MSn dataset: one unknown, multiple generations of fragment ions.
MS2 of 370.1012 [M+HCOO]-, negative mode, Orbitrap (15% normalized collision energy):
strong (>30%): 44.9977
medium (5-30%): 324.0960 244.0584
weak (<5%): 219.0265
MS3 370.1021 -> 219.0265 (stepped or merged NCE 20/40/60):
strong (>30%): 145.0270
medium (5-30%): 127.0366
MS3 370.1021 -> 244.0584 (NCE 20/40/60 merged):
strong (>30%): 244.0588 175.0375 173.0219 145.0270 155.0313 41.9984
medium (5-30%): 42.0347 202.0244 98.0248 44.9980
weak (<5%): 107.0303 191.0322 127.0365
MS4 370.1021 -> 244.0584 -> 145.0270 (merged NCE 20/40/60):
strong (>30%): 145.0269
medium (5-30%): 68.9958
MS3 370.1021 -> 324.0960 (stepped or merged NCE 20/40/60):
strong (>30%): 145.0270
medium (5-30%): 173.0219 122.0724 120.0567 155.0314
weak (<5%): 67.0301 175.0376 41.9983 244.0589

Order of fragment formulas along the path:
C16H15F3N3O4- -(CH2O2)-> C15H13F3N3O2-
1. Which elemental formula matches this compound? C15H14F3N3O2
2. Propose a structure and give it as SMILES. O=C(C(O)c1cccc(C(F)(F)F)c1)N1CCn2ccnc2C1
